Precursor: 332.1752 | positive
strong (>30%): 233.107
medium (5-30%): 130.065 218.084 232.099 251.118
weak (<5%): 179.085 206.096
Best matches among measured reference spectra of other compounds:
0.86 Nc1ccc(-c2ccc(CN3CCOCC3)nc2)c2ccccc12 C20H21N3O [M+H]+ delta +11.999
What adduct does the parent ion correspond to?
[M+H]+
Molecular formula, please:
C21H21N3O
Which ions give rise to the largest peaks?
233.107 C16H13N2+; 232.099 C16H12N2+; 218.084 C15H10N2+
Key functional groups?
amide; aniline nitrogen; benzene ring; pyridine; pyrrolidine
Annotation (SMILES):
Cc1ccc2nc(C(=O)N3CCCC3)cc(Nc3ccccc3)c2c1
Instrument:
Orbitrap ID-X
Which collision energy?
60% (normalized)
